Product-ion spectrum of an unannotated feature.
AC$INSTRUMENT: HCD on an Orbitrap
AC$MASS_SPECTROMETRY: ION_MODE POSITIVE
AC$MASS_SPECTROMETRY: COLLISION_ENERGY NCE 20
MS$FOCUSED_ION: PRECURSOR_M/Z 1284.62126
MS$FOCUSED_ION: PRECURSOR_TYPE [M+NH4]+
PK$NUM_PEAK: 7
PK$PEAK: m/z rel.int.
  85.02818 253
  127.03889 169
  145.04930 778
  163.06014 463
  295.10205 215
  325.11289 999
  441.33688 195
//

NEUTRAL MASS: 1266.5881
FORMULA: C59H94O29
NP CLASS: Terpenoids; Triterpenoids
GROUPS: carboxylic acid; ester; alcohol; glycoside
SMILES: CC1(C)CCC2(C(=O)OC3OC(COC4OC(CO)C(O)C(O)C4OC4OC(CO)C(O)C(O)C4O)C(O)C(OC4OC(CO)C(O)C(O)C4O)C3O)CCC3(C)C(=CCC4C5(C)CCC(OC6OCC(O)C(O)C6O)C(C)(C(=O)O)C5CCC43C)C2C1
MAIN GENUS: Dianthus
